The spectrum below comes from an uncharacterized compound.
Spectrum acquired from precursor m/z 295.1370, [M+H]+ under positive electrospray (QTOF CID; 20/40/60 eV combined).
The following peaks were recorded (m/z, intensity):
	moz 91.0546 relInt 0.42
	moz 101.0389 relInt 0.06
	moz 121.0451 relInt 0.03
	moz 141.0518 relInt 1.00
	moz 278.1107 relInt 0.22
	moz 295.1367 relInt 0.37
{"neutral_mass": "294.1292", "precursor_ion": "C14H17F2N4O+", "fragments": "278.1107 C14H14F2N3O+, 141.0518 C8H7F2+, 121.0451 C8H6F+, 101.0389 C8H5+, 91.0546 C7H7+", "neutral_losses": "H3N (ammonia) to 278.1107", "diagnostic_ions": "91.0546 = benzyl/tropylium", "formula": "C14H16F2N4O", "rdbe": "8", "groups": "amide; benzene ring", "smiles": "CCCc1nc(C(N)=O)nn1Cc1ccc(C(F)F)cc1"}
